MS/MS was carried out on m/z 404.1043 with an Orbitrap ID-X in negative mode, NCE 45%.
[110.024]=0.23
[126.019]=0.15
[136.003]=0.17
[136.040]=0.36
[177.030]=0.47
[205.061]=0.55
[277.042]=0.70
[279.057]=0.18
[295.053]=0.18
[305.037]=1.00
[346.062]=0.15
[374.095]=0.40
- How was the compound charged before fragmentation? [M-H]-
- Formula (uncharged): C19H17F2N3O5
- Best-matching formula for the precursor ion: C19H16F2N3O5-
- Give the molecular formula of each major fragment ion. 374.095 C18H14F2N3O4-, 205.061 C10H9N2O3-, 177.030 C8H5N2O3-, 136.040 C7H6NO2-, 136.003 C6H2NO3-, 110.024 C5H4NO2-
- Chemical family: Pyridines and derivatives / Pyridinecarboxylic acids and derivatives
- SMILES: CC1COC2Cn3cc(C(=O)NCc4ccc(F)cc4F)c(=O)c(O)c3C(=O)N12
- What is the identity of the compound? Cabotegravir
